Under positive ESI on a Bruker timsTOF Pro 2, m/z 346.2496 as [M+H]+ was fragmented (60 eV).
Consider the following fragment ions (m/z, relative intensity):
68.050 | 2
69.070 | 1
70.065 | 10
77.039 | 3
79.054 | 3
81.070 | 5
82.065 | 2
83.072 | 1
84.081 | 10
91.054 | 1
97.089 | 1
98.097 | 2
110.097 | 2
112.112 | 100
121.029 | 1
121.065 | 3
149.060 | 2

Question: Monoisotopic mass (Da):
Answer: 345.2416
Question: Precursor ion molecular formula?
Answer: C20H32N3O2+
Question: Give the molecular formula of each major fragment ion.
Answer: 112.112 C7H14N+, 84.081 C5H10N+, 70.065 C4H8N+
Question: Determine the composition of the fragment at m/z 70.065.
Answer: C4H8N+
Question: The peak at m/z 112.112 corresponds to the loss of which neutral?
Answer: C13H18N2O2
Question: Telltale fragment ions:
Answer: 84.081 = tetrahydropyridinium (piperidine type), 77.039 = phenyl
Question: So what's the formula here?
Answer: C20H31N3O2
Question: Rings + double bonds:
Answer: 7
Question: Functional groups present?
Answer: amide, tertiary amine, benzene ring, piperidine, piperazine
Question: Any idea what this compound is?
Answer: 1-(3-ethoxybenzoyl)-4-[(1-methylpiperidin-2-yl)methyl]piperazine
Question: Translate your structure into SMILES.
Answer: CCOc1cccc(C(=O)N2CCN(CC3CCCCN3C)CC2)c1
